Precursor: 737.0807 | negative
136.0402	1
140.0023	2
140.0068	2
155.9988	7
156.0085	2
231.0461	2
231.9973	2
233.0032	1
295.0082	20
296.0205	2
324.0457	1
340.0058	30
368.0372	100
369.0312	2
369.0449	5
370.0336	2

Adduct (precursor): [2M-H]-. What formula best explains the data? C16H16ClNO5S. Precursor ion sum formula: C32H31Cl2N2O10S2-. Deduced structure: CCOc1cc(C)c(Cl)cc1S(=O)(=O)Nc1cccc(C(=O)O)c1. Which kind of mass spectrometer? Bruker timsTOF Pro 2. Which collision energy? 60 eV. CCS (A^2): 246.5.
